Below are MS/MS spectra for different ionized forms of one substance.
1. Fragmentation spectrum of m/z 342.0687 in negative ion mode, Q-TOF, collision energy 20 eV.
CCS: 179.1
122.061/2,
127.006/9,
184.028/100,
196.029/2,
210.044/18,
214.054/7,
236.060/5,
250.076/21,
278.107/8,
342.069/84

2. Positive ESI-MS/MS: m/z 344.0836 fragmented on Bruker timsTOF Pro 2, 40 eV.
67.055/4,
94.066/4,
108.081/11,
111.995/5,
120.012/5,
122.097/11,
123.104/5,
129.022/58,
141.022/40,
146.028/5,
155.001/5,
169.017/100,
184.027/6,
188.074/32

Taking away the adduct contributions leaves 343.0760 from 342.0687 as [M-H]-, 343.0763 from 344.0836 as [M+H]+.
Elemental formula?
C14H18ClN3O3S
Write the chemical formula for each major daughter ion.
from the [M-H]- precursor, 278.107 C14H17ClN3O-, 250.076 C12H13ClN3O-, 210.044 C9H9ClN3O-, 184.028 C7H7ClN3O-, 127.006 C5H4ClN2-
Identify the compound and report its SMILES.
O=C(CN1CCS(=O)(=O)CC1C1CC1)Nc1ccc(Cl)cn1
